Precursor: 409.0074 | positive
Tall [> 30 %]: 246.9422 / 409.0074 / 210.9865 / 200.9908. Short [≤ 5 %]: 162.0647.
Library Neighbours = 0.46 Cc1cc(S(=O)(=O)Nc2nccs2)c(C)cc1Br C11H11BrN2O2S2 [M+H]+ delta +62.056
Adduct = [M+H]+
Neutral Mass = 408.0004
Formula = C14H13BrN6O2S
Smiles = CCc1cc(S(=O)(=O)Nc2ncnn2-c2ncccn2)ccc1Br
Instrument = Orbitrap ID-X
Collision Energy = 20% (normalized)
